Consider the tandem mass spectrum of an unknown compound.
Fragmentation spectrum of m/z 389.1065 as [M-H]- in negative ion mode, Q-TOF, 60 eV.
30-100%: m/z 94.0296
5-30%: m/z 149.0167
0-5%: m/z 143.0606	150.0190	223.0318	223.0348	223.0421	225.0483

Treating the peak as [M-H]- leaves a neutral of 389.1065 + 1.0073 = 390.1138 Da.
Mass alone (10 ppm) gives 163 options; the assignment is C21H18N4O2S, error -3.3 ppm, RDBE 15.
Main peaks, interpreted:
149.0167 C7H5N2S-, loss of C14H12N2O2
94.0296 C5H4NO-, loss of C16H13N3OS
Substructure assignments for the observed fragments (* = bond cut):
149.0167 *c1cn(*)nc1-c1cccs1
94.0296 *n1ccccc1=O
Verdict: n1(-c2ccccc2)cc(C(=O)NCCn2ccccc2=O)c(-c2cccs2)n1 (formula C21H18N4O2S).
